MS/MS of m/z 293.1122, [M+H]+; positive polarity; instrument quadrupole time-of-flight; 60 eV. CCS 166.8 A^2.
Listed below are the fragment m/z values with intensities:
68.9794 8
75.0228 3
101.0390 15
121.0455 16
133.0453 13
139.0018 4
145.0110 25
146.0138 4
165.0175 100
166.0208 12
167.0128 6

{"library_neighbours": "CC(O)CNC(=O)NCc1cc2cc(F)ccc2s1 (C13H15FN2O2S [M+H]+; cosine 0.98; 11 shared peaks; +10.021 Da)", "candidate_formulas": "C15H17FN2OS (+1.2 ppm), C14H22ClFOS (-5.0 ppm), C10H20N4O2S2 (+7.4 ppm); 38 CHNOPSFCl formulas within 10 ppm", "formula": "C15H17FN2OS", "fragments": "165.0175 C9H6FS+, 145.0110 C9H5S+", "smiles": "CC(NC(=O)NCc1cc2cc(F)ccc2s1)C1CC1", "name": "3-(1-cyclopropylethyl)-1-[(5-fluoro-1-benzothiophen-2-yl)methyl]urea"}
